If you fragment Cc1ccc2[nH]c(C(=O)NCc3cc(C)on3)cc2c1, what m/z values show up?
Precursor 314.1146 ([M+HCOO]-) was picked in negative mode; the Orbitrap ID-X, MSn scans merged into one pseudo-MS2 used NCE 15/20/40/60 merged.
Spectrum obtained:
40.019|13.9 "C2H2N-"
41.003|4.4 "C2HO-"
44.998|2.5
82.030|100.0 "C4H4NO-"
268.109|47.3 "C15H14N3O2-"
